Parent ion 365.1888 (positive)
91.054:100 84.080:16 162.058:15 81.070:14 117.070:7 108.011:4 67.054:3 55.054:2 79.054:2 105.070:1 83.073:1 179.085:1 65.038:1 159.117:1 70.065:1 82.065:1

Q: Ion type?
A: [M+H]+
Q: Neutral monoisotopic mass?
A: 364.1821
Q: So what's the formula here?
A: C19H28N2O3S
Q: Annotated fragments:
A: 162.058 C6H12NO2S+, 117.070 C9H9+, 108.011 C2H6NO2S+, 91.054 C7H7+, 84.080 C5H10N+, 81.070 C6H9+
Q: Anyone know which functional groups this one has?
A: amide; sulfonamide; benzene ring; pyrrolidine
Q: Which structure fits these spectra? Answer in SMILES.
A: CS(=O)(=O)N1CCCC1CNC(=O)C1CCC(c2ccccc2)CC1
Q: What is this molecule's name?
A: N-{[(2R)-1-methanesulfonylpyrrolidin-2-yl]methyl}-4-phenylcyclohexane-1-carboxamide
Q: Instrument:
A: Orbitrap ID-X
Q: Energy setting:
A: 60% (normalized)
